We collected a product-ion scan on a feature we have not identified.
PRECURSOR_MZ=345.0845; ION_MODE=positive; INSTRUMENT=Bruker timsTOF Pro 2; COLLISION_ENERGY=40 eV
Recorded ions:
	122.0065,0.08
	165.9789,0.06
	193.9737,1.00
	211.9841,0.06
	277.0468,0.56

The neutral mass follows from [M+H]+ as 345.0845 - 1.0073 = 344.0772 Da.
Mass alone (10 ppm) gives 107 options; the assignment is C16H16N4OS2, error +1.9 ppm, RDBE 11.
Can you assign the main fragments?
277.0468 C13H13N2OS2+, loss of C3H4N2
193.9737 C8H4NOS2+, loss of C8H13N3
165.9789 C7H4NS2+, loss of C9H13N3O
Candidate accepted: O=C(c1csc(-c2cccs2)n1)N1CCCC1Cn1cccn1, C16H16N4OS2.
